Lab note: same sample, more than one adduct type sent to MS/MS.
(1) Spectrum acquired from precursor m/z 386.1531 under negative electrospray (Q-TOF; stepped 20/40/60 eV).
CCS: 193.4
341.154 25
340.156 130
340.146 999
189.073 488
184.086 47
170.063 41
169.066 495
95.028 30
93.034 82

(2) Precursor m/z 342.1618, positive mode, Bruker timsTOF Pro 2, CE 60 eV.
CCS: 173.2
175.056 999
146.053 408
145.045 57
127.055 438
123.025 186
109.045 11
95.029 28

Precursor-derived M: 341.1549 from 386.1531 as [M+HCOO]-; 341.1545 from 342.1618 as [M+H]+.
Give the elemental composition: C19H20FN3O2
Write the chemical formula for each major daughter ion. from the [M+HCOO]- precursor, 340.146 C19H19FN3O2-, 189.073 C12H10FO-, 169.066 C12H9O-, 93.034 C6H5O-
Name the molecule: 3-[5-(2-fluorophenyl)furan-2-yl]-N-[3-(1H-imidazol-1-yl)propyl]propanamide
Annotated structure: O=C(CCc1ccc(-c2ccccc2F)o1)NCCCn1ccnc1
